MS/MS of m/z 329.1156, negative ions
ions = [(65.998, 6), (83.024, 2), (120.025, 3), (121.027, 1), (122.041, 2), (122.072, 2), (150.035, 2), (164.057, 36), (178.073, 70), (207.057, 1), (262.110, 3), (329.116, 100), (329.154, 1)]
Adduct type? [M-H]-. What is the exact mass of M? 330.1241. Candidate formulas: C18H14N6O (-0.1 ppm), C18H22N2S2 (+1.3 ppm), C11H20F2N2O7 (-3.0 ppm), C15H15FN6O2 (-3.6 ppm); 30 CHNOPSFCl formulas within 5 ppm. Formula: C15H15FN6O2. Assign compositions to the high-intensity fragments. 178.073 C7H8N5O-; 164.057 C6H6N5O-. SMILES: CCn1nnc2c(=O)n(CC(=O)NCc3ccc(F)cc3)cnc21. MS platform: Orbitrap ID-X. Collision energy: NCE 20%.
